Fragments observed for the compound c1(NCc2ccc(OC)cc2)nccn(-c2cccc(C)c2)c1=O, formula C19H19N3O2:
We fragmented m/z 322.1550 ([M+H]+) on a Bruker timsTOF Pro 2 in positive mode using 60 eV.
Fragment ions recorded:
121.065 <100> = C8H9O+; 91.055 <17> = C7H7+; 77.040 <16> = C6H5+; 78.048 <14> = C6H6+; 106.042 <5>
CCS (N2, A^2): 182.2
